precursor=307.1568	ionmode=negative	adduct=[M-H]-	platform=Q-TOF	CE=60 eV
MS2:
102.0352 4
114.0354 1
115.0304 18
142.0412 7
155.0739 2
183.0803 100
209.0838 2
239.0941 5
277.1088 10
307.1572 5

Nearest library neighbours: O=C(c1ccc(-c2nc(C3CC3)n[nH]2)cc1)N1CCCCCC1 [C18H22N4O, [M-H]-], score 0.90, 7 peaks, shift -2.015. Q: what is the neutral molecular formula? C18H20N4O. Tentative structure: O=C(c1ccc(-c2nc(C3CC3)n[nH]2)cc1)N1CC2CCC1C2. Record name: 2-[4-(3-cyclopropyl-1H-1,2,4-triazol-5-yl)benzoyl]-2-azabicyclo[2.2.1]heptane.
